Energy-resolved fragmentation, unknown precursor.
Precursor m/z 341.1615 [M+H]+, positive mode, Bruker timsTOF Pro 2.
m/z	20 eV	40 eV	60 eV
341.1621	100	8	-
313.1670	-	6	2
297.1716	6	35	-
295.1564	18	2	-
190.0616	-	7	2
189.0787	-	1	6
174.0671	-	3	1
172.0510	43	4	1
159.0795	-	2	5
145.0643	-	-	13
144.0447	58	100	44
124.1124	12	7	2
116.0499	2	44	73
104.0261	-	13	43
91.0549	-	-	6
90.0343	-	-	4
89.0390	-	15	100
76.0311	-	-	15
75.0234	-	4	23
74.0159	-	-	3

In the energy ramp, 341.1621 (C18H21N4O3+) starts as the base peak and 89.0390 (C7H5+) ends as it.
{"fragments": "297.1716 C17H21N4O+, 295.1564 C17H19N4O+, 172.0510 C9H6N3O+, 144.0447 C9H6NO+, 124.1124 C8H14N+, 116.0499 C8H6N+, 89.0390 C7H5+, 76.0311 C6H4+", "formula": "C18H20N4O3", "smiles": "O=C(O)C1CC2CCCCC2N1C(=O)c1ccc(-n2ccnn2)cc1"}
